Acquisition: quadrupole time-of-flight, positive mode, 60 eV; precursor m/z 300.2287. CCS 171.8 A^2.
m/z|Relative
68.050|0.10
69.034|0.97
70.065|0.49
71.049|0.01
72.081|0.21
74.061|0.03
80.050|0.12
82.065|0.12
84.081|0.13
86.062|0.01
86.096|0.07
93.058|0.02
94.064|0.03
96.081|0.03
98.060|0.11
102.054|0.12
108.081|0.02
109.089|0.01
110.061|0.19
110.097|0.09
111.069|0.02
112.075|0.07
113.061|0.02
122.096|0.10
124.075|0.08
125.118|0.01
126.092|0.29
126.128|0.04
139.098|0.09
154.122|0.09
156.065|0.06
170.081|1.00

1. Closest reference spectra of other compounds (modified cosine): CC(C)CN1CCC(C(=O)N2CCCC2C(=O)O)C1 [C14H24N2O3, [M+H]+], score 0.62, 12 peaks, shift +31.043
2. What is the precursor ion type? [M+H]+
3. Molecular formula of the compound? C15H29N3O3
4. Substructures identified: carboxylic acid, amide, tertiary amine, pyrrolidine
5. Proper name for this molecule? 2-{N-[2-(dimethylamino)ethyl]-1-[1-(2-methylpropyl)pyrrolidin-3-yl]formamido}acetic acid
6. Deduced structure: CC(C)CN1CCC(C(=O)N(CCN(C)C)CC(=O)O)C1
